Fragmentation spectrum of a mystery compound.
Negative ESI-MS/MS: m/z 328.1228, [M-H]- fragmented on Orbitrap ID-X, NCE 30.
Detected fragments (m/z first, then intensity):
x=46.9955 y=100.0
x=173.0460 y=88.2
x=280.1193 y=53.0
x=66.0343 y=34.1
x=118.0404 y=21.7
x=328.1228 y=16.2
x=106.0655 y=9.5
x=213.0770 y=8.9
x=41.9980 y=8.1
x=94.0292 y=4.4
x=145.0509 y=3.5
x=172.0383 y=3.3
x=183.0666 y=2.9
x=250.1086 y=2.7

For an [M-H]- ion, the uncharged species has mass 328.1228 + 1.0073 = 329.1301 Da.
Within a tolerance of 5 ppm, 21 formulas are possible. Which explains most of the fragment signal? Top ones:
C13H25F2NO2S2 +1.8 ppm, 88%
C12H24FNO6S -2.3 ppm, 88%
C16H19N5OS -2.9 ppm, 100%
Checked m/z 118.0404 again - fits C6H4N3- under C16H19N5OS, nothing fits under C13H25F2NO2S2.
Looks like C16H19N5OS is the answer: fragments fit, -2.9 ppm, RDBE 10.
Fragment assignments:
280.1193 C15H14N5O-, loss of methanethiol (CH4S)
213.0770 C11H9N4O-, loss of C5H9NS
173.0460 C8H5N4O-, loss of C8H13NS
118.0404 C6H4N3-, loss of C10H14N2OS
106.0655 C7H8N-, loss of C9H10N4OS
66.0343 C4H4N-, loss of C12H14N4OS
46.9955 CH3S-, loss of C15H15N5O
Correct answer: CSCCC(C(=O)NCc1nnc2ccccn12)n1cccc1 with formula C16H19N5OS
